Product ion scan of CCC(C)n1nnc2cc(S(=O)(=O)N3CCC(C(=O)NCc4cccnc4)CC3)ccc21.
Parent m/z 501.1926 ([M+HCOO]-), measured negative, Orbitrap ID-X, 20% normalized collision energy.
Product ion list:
**strong** 455.1871 [C22H27N6O3S-] / 44.9976
**medium** 238.0648 [C10H12N3O2S-]
